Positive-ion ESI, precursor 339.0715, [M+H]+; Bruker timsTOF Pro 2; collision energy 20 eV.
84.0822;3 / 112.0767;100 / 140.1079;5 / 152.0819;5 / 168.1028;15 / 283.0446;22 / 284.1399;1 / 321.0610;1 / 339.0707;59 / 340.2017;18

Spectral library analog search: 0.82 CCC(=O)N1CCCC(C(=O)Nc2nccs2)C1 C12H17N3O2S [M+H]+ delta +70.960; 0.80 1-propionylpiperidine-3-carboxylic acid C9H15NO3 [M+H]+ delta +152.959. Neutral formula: C15H19BrN2O2. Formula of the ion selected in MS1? C15H20BrN2O2+. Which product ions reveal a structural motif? 84.0822 = tetrahydropyridinium (piperidine type). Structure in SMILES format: CCC(=O)N1CCC(C(=O)Nc2ccc(Br)cc2)CC1.
